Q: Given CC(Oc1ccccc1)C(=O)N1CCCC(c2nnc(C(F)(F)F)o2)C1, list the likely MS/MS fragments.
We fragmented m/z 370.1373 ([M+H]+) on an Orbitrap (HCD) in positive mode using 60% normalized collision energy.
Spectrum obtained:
mz,intensity,formula
53.038,5,C4H5+
55.018,19,C3H3O+
77.038,12,C6H5+
83.073,16,C5H9N+
91.054,16,C7H7+
93.069,57,C7H9+
95.049,46,C6H7O+
103.054,10,C8H7+
105.044,19,C6H5N2+
121.064,100,C8H9O+
165.027,6,C5H4F3N2O+
191.042,5,C7H6F3N2O+
193.058,44,C7H8F3N2O+
205.058,10,C8H8F3N2O+
222.085,13,C8H11F3N3O+
248.100,20,C10H13F3N3O+
